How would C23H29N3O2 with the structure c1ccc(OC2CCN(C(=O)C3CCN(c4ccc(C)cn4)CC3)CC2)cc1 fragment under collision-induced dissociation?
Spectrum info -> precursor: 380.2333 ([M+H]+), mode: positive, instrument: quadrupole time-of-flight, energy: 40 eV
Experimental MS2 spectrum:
<pre>
m/z: 84.081; Int: 34
m/z: 109.077; Int: 68
m/z: 121.076; Int: 686
m/z: 135.092; Int: 38
m/z: 147.092; Int: 85
m/z: 173.108; Int: 130
m/z: 175.123; Int: 514
m/z: 178.123; Int: 30
m/z: 185.108; Int: 91
m/z: 203.118; Int: 999
m/z: 272.165; Int: 28
m/z: 380.235; Int: 27
</pre>
Collision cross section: 198.8
